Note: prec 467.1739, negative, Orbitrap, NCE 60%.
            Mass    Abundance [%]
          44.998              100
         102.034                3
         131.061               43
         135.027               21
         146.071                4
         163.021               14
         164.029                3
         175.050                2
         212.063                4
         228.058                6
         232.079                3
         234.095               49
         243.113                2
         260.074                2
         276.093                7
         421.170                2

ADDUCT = [M+HCOO]-
NEUTRAL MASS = 422.1776
CANDIDATE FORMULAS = C10H22F4N10O4 (-1.1 ppm), C16H29F3O9 (-1.6 ppm), C18H32ClF4O2P (-1.8 ppm), C23H26N4O2S (-4.6 ppm); 84 CHNOPSFCl formulas within 5 ppm
FORMULA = C23H26N4O2S
FRAGMENTS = 276.093 C14H16N2O2S-; 234.095 C13H16NOS-; 163.021 C9H7OS-; 135.027 C8H7S-; 131.061 C8H7N2-
GROUPS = amide, benzene ring, pyrrolidine, thiophene, imidazole
SMILES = Cn1c(CNC(=O)C2CCc3sc(C(=O)N4CCCC4)cc3C2)nc2ccccc21
